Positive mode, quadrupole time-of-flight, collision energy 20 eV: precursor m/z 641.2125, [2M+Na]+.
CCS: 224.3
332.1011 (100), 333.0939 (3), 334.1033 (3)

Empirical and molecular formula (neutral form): C17H15N3O3. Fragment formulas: 332.1011 C17H15N3NaO3+. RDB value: 12.
